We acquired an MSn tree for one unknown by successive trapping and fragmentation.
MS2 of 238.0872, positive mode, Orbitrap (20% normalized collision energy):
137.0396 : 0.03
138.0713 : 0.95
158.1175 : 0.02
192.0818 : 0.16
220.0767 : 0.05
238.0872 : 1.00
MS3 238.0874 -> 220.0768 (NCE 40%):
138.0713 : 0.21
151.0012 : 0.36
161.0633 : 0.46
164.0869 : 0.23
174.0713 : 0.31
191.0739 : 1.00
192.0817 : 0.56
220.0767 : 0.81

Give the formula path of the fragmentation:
C12H13FNO3+ -(H2O)-> C12H11FNO2+
- Identify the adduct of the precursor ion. [M+H]+
- Formula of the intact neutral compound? C12H12FNO3
- Structure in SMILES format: Cc1ccc(N2CC(C(=O)O)CC2=O)cc1F
- Which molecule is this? 1-(3-fluoro-4-methylphenyl)-5-oxopyrrolidine-3-carboxylic acid
